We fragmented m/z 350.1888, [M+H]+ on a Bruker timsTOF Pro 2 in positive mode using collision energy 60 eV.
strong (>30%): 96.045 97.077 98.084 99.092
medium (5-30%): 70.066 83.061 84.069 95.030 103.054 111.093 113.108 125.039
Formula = C18H24FN3O3
Smiles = Cc1cc(CN2CCN(CC(O)COc3ccc(F)cc3)CC2)on1
